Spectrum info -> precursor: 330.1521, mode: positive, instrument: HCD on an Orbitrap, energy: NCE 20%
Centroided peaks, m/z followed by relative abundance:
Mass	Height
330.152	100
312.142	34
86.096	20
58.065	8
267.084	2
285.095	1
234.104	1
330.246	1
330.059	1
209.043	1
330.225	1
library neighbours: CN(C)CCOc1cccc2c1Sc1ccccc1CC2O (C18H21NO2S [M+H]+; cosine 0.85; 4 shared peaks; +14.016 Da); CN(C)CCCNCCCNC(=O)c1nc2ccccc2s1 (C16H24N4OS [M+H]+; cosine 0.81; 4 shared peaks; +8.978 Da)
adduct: [M+H]+
candidate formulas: C19H23NO2S (-0.4 ppm), C14H26F3NS2 (-3.2 ppm), C13H29Cl2N3S (-3.3 ppm), C9H24N5O6P (-4.9 ppm); 21 CHNOPSFCl formulas within 5 ppm
formula: C19H23NO2S
diagnostic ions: 58.065 = dimethyliminium
smiles: CN(C)CCCOc1ccc2c(c1)Sc1ccccc1CC2O
